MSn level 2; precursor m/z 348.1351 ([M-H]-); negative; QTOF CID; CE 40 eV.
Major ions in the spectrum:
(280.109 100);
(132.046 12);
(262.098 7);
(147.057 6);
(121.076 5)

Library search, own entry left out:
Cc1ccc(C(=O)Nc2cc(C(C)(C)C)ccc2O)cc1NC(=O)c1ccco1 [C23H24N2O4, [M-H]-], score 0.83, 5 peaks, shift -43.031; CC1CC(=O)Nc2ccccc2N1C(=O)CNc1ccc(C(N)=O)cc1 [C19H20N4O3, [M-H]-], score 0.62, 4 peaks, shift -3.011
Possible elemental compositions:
C20H19N3O3 (-0.8 ppm), C12H23F4N3O2S (-6.7 ppm), C8H16F5N9O (+7.4 ppm), C18H16FN7 (-7.9 ppm); 64 CHNOPSFCl formulas within 10 ppm
Which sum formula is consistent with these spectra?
C20H19N3O3
Q: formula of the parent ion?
C20H18N3O3-
Fragment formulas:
280.109 C16H14N3O2-; 262.098 C16H12N3O-; 132.046 C8H6NO-
Suggested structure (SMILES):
CCc1cnccc1NC(=O)c1ccc(C)c(NC(=O)c2ccco2)c1
